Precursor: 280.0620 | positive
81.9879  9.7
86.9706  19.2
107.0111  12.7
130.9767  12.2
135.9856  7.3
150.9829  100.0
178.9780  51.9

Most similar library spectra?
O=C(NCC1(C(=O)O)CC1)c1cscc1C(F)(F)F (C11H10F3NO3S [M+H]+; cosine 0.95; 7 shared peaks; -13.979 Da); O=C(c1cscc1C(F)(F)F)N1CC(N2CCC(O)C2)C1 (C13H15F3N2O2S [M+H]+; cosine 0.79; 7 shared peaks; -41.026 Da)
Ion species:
[M+H]+
Which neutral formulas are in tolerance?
C8H13F4NO3S (-1.8 ppm), C11H12F3NO2S (+2.3 ppm), C7H12F3NO7 (-6.7 ppm); 34 CHNOPSFCl formulas within 10 ppm
Determine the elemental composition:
C11H12F3NO2S
Structure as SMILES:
O=C(c1cscc1C(F)(F)F)N1CC(CCO)C1
MS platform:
Bruker timsTOF Pro 2
Collision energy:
60 eV
CCS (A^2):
152.9
